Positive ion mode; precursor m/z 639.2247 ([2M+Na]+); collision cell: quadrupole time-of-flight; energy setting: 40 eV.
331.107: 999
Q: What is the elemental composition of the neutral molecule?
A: C15H17FN2O4
Q: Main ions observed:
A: 331.107 C15H17FN2NaO4+
